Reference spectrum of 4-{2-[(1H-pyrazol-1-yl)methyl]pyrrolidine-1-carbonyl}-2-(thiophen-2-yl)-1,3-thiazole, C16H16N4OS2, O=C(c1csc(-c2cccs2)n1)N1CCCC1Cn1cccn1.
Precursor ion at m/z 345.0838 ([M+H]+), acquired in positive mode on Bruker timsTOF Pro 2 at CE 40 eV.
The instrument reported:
# m/z Abundance label
193.9737 999 C8H4NOS2+
277.0468 557 C13H13N2OS2+
122.0065 81
211.9841 65
165.9789 62 C7H4NS2+
Collision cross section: 179.9
